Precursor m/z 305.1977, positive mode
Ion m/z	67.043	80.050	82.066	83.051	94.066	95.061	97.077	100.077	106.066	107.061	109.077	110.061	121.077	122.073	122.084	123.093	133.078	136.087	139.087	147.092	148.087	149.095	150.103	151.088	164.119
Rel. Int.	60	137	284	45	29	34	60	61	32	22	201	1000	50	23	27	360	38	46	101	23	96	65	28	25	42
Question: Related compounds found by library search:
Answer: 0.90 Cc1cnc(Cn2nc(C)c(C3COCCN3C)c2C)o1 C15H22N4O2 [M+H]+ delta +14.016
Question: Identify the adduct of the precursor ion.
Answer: [M+H]+
Question: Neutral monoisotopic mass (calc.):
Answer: 304.1899
Question: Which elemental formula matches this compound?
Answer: C16H24N4O2
Question: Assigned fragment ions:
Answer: 123.093 C7H11N2+; 110.061 C6H8NO+; 109.077 C6H9N2+; 82.066 C5H8N+; 80.050 C5H6N+
Question: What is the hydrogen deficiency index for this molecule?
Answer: 7
Question: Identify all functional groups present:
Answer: tertiary amine, morpholine, pyrazole
Question: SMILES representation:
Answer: CCc1cnc(Cn2nc(C)c(C3COCCN3C)c2C)o1
Question: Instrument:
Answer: Bruker timsTOF Pro 2
Question: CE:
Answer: 60 eV
Question: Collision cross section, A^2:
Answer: 177.4
